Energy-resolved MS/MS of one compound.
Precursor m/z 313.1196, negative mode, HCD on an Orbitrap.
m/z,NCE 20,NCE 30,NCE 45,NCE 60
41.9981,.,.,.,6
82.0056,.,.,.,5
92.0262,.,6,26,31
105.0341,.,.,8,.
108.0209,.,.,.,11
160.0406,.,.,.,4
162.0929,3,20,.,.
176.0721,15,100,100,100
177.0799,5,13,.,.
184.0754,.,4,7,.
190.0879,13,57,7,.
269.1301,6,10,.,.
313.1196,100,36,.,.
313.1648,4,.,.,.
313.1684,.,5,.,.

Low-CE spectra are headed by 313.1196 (C17H17N2O4-); high-CE spectra are headed by 176.0721 (C10H10NO2-).
{"adduct": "[M-H]-", "formula": "C17H18N2O4", "name": "2-methyl-2-({3-[(pyridin-3-yl)methoxy]phenyl}formamido)propanoic acid", "smiles": "CC(C)(NC(=O)c1cccc(OCc2cccnc2)c1)C(=O)O"}
